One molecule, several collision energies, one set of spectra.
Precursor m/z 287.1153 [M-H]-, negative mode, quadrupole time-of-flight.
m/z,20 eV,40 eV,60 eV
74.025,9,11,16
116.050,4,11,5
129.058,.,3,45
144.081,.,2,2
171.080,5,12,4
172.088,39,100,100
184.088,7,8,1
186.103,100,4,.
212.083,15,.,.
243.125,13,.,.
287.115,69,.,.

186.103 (C11H12N3-) rules the low-energy spectrum, and 172.088 (C10H10N3-) rules the high-energy one.
Formula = C14H16N4O3
Name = 2-{2-[3-methyl-5-(2-methylphenyl)-1H-1,2,4-triazol-1-yl]acetamido}acetic acid
Smiles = Cc1nc(-c2ccccc2C)n(CC(=O)NCC(=O)O)n1
